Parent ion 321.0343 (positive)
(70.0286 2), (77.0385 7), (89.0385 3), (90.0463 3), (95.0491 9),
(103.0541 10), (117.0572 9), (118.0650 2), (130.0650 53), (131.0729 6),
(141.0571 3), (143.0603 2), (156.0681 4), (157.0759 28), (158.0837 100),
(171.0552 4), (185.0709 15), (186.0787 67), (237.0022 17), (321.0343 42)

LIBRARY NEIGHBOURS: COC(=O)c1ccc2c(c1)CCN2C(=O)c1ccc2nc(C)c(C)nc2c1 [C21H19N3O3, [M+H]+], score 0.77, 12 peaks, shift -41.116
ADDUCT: [M+H]+
NEUTRAL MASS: 320.0273
FORMULA: C13H13BrN4O
FRAGMENTS: 130.0650 C9H8N+; 117.0572 C8H7N+; 103.0541 C8H7+
SMILES: CCn1nncc1C(=O)N1CCc2cc(Br)ccc21
INSTRUMENT: Orbitrap ID-X, MSn scans merged into one pseudo-MS2
COLLISION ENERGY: stepped or merged NCE 20/30/40/60
